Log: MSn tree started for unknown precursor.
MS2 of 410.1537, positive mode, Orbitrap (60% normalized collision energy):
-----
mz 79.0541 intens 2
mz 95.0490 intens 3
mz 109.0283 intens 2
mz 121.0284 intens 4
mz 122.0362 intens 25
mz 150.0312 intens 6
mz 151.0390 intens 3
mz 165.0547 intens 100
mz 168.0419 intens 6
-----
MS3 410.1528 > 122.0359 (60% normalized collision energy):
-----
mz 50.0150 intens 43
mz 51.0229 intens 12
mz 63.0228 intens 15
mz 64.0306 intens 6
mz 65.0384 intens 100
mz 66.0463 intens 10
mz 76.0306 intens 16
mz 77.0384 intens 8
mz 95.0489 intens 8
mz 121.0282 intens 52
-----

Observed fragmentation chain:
C22H24N3O3S+ -(C15H18N3OS)-> C7H6O2+
What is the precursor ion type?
[M+H]+
Formula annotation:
C22H23N3O3S
Any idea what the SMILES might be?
COc1cccc(C(=O)Nc2c3c(nn2-c2cc(C)cc(C)c2)CSC3)c1OC
